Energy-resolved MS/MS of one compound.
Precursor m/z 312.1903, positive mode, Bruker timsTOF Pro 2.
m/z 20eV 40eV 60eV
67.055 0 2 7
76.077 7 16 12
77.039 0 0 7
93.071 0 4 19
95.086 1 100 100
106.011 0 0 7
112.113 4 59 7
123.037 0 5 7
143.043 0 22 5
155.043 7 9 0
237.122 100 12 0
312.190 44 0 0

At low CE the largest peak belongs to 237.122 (C10H16F3N2O+); by high CE, 95.086 (C7H11+) is largest.
1. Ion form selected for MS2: [M+H]+
2. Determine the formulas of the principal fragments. 237.122 C10H16F3N2O+, 143.043 C3H6F3N2O+, 112.113 C7H14N+, 95.086 C7H11+, 76.077 C3H10NO+
3. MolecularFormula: C13H24F3N3O2
4. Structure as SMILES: CN(CCO)C1(CNC(=O)NCC(F)(F)F)CCCCC1
